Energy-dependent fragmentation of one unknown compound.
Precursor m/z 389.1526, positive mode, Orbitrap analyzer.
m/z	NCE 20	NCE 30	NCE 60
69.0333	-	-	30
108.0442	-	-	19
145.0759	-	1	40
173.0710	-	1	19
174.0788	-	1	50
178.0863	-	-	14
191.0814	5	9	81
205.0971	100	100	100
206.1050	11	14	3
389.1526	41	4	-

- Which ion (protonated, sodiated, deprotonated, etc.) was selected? [M+H]+
- Elemental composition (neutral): C20H24N2O4S
- Structure, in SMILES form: c1c(C)cc(C)c(S(=O)(=O)Nc2ccc(OC)c(N3CCCC3=O)c2)c1C
